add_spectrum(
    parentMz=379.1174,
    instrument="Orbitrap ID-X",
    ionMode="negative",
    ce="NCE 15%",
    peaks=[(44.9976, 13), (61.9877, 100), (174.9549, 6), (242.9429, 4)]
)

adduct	[M+HCOO]-
formula	C16H19ClN4O2
precursor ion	C17H20ClN4O4-
rdbe	9
smiles	Cc1noc(C)c1C(=O)N1C2CCC1CC(n1cc(Cl)cn1)C2
